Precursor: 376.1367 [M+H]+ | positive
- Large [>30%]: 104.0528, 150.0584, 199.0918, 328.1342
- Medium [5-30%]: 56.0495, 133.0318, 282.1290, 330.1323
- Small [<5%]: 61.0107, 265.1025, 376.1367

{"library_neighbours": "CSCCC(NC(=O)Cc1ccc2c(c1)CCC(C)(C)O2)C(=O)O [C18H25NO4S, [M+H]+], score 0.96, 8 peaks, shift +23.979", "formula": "C20H22FNO3S", "precursor_ion": "C20H23FNO3S+", "fragments": "330.1323 C19H21FNOS+, 328.1342 C19H19FNO3+, 282.1290 C18H17FNO+, 199.0918 C14H12F+, 150.0584 C5H12NO2S+, 133.0318 C5H9O2S+, 104.0528 C4H10NS+, 56.0495 C3H6N+", "smiles": "OC(=O)C(CCSC)NC(=O)C(C)c1ccc(-c2ccccc2)c(F)c1", "name": "Flurbiprofen L-methionine", "instrument": "Orbitrap ID-X", "collision_energy": "NCE 20%"}
